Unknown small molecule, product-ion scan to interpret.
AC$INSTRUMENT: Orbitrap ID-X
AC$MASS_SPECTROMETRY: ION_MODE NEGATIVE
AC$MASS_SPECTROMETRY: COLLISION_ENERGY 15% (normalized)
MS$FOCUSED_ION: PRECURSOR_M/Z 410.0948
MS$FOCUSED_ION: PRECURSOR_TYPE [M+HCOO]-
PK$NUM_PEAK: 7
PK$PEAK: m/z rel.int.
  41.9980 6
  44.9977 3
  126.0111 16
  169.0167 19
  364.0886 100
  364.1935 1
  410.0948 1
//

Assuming [M+HCOO]-, subtracting the adduct gives 410.0948 - 44.9982 = 365.0966 Da for the neutral.
How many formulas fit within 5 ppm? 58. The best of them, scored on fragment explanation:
C17H20ClN3O2S +0.3 ppm, 100%
C25H16ClN -1.5 ppm, 100%
C14H15N5O7 -1.5 ppm, 100%
C26H11N3 +3.6 ppm, 100%
NOTE: C17H20ClN3O2S and C26H11N3 tie on coverage -> reporting C17H20ClN3O2S (+0.3 ppm, RDBE 9)
Identify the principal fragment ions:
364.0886 C17H19ClN3O2S-, loss of formic acid from the adduct (CH2O2)
169.0167 C7H6ClN2O-, loss of C11H15NO3S
126.0111 C6H5ClN-, loss of C12H16N2O4S
41.9980 CNO-, loss of C17H21ClN2O3S; cyanate
Bond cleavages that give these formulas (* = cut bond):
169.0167 *NC(=O)Nc1cccc(Cl)c1
126.0111 *Nc1cccc(Cl)c1
It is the C17H20ClN3O2S compound drawn as O=C(NCC(c1cccs1)N1CCOCC1)Nc1cccc(Cl)c1.
